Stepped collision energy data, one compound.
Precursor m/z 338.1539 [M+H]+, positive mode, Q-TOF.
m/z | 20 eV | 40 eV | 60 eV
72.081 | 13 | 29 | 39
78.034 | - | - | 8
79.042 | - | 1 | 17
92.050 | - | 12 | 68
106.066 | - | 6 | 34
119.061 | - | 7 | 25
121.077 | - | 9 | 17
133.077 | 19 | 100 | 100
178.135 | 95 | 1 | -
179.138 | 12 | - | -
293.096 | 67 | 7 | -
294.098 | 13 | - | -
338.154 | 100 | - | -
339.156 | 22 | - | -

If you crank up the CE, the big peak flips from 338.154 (C16H24N3O3S+) to 133.077 (C8H9N2+).
{"fragments": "293.096 C14H17N2O3S+, 178.135 C10H16N3+, 133.077 C8H9N2+, 121.077 C7H9N2+, 119.061 C7H7N2+, 106.066 C7H8N+, 92.050 C6H6N+, 79.042 C5H5N+", "formula": "C16H23N3O3S", "smiles": "Cc1cc(S(=O)(=O)N(CCN(C)C)Cc2ccccn2)c(C)o1"}
